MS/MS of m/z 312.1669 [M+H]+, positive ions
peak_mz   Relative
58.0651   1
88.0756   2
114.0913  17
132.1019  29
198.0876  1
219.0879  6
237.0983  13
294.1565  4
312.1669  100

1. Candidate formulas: C13H27ClFN3S (-0.6 ppm), C13H21N5O4 (+0.9 ppm), C16H20F3N3 (-4.2 ppm), C15H28Cl2FN (+4.3 ppm); 10 CHNOPSFCl formulas within 5 ppm
2. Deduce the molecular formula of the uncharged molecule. C13H21N5O4
3. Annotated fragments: 294.1565 C13H20N5O3+, 237.0983 C10H13N4O3+, 219.0879 C10H11N4O2+, 132.1019 C6H14NO2+, 114.0913 C6H12NO+
4. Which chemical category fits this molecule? Organoheterocyclic compounds > Imidazopyrimidines > Purines and purine derivatives
5. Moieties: alcohol; tertiary amine; imidazole; pyrimidine
6. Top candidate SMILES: CN(CCO)CC(O)Cn1cnc2c1c(=O)n(C)c(=O)n2C
7. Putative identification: Xanthinol
8. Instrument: Orbitrap ID-X
9. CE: NCE 20%
